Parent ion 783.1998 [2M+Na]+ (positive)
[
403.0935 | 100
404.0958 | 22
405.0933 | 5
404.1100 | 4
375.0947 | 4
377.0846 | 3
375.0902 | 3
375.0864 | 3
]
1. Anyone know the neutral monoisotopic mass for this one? 380.1055
2. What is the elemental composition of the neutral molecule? C18H16N6O2S
3. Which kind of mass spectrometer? Bruker timsTOF Pro 2
4. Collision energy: 20 eV
5. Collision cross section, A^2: 260.9
